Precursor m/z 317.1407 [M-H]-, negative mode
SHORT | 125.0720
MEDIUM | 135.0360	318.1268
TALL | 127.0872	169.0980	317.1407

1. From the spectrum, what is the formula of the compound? C16H19FN4O2
2. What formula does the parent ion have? C16H18FN4O2-
3. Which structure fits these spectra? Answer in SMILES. C(=O)(CCNc1cccc(F)c1C#N)N1CCN(C(C)=O)CC1
4. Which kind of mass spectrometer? Bruker timsTOF Pro 2
5. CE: 20/40/60 eV combined
6. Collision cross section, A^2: 185.8
